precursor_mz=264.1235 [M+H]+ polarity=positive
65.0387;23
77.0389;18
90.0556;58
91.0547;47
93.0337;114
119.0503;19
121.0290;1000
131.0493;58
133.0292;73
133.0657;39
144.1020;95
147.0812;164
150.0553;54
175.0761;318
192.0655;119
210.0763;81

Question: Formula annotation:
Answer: C14H17NO4
Question: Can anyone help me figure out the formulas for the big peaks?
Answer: 210.0763 C10H12NO4+; 192.0655 C10H10NO3+; 175.0761 C11H11O2+; 147.0812 C10H11O+; 133.0292 C8H5O2+; 121.0290 C7H5O2+; 93.0337 C6H5O+; 90.0556 C3H8NO2+
Question: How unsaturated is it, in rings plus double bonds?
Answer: 7
Question: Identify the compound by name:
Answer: 3-{[2-(cyclopropylmethoxy)phenyl]formamido}propanoic acid
Question: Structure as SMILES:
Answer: O=C(O)CCNC(=O)c1ccccc1OCC1CC1
Question: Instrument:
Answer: Bruker timsTOF Pro 2
Question: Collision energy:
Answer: 20/40/60 eV combined
Question: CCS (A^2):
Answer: 159.1
